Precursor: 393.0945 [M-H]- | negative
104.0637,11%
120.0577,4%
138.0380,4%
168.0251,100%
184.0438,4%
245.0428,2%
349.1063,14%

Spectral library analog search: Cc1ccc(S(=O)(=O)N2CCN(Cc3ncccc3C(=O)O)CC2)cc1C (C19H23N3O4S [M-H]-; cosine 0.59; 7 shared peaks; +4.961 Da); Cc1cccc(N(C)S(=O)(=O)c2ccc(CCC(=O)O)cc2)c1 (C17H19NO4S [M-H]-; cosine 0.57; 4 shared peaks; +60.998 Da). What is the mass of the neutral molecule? 394.1021. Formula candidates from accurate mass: C18H22N2O4S2 (-0.8 ppm), C14H10F4N10 (-2.1 ppm), C14H24ClN4O3PS (+5.7 ppm); 185 CHNOPSFCl formulas within 10 ppm. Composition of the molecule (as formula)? C18H22N2O4S2. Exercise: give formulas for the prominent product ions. 349.1063 C17H21N2O2S2-, 168.0251 C8H8O2S-, 104.0637 C8H8-. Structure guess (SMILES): Cc1ccc(S(=O)(=O)N2CCN(Cc3csc(C(=O)O)c3)CC2)cc1C. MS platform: Bruker timsTOF Pro 2. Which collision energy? 40 eV. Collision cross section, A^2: 182.4.
